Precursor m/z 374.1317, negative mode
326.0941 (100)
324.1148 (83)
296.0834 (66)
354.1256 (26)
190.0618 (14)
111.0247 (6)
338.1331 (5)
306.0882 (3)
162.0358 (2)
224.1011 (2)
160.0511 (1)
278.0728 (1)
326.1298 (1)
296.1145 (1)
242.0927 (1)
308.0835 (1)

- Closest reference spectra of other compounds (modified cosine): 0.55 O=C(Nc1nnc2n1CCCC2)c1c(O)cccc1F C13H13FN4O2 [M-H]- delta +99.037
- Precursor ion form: [M-H]-
- Anyone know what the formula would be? C19H19F2N3O3
- Precursor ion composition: C19H18F2N3O3-
- Neutral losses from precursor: FH (hydrogen fluoride) to 354.1256
- Annotation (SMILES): C1OCCc2nc(CNC(=O)C3(c4c(F)cccc4F)CCC3)[nH]c(=O)c21
- Instrument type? Orbitrap ID-X
- Energy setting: NCE 30%
